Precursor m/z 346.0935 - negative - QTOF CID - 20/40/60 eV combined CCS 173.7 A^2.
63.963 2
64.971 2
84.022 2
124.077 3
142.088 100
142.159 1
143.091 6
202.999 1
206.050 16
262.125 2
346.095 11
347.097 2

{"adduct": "[M-H]-", "formula": "C15H19F2NO4S", "fragments": "206.050 C7H12NO4S-; 142.088 C7H12NO2-; 124.077 C7H10NO-", "smiles": "O=C(O)CC1CCCN(S(=O)(=O)CCc2c(F)cccc2F)C1"}
